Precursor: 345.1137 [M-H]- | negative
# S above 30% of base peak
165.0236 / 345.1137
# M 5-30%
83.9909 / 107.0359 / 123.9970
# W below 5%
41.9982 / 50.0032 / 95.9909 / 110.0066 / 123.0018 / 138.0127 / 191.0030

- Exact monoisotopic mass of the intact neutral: 346.1212
- Molecular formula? C15H18N6O2S
- Main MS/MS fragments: 165.0236 C6H5N4S-, 107.0359 C4H3N4-, 83.9909 C3H2NS-
- Calc. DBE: 10
- SMILES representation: O=C1CCC(NC(=O)Nc2cn[nH]c2-c2nccs2)C2(CCC2)N1
- Which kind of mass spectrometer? Orbitrap ID-X
- Energy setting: NCE 20/30/60 merged
